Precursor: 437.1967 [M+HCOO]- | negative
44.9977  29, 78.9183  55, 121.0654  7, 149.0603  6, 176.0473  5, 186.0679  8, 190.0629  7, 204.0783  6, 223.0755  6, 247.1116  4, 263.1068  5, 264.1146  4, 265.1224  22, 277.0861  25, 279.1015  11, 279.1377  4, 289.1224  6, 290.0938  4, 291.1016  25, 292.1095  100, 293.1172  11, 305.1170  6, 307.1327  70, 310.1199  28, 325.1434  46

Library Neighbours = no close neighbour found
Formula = C22H29FO5
Fragments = 325.1434 C20H21O4-; 310.1199 C19H18O4-; 307.1327 C20H19O3-; 293.1172 C19H17O3-; 292.1095 C19H16O3-
Groups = ketone; alcohol; steroid-type tetracycle
Smiles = OC1(C(=O)CO)C(C)CC2C3CCC4=CC(=O)C=CC4(C)C3(F)C(O)CC21C
Instrument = Orbitrap ID-X
Collision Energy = NCE 60
